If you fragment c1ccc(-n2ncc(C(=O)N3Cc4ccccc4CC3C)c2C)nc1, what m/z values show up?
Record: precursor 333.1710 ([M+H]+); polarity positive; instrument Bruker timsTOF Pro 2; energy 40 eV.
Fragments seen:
mz_values = { 78.034, 91.055, 119.061, 131.086, 145.040, 186.067 };
intensity_values = { 5, 4, 2, 15, 8, 100 };
CCS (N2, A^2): 181.9
